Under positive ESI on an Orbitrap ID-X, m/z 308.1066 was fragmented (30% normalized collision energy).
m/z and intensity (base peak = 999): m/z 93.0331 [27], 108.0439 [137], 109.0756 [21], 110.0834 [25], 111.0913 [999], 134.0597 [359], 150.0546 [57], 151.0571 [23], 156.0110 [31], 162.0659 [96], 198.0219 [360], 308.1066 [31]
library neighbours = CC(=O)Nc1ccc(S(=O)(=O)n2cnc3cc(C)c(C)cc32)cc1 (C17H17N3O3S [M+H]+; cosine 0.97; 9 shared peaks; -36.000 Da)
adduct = [M+H]+
formula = C14H17N3O3S
fragments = 198.0219 C8H8NO3S+; 156.0110 C6H6NO2S+; 134.0597 C8H8NO+; 111.0913 C6H11N2+
groups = amide; benzene ring; imidazole
smiles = CCc1nc(C)cn1S(=O)(=O)c1ccc(NC(C)=O)cc1
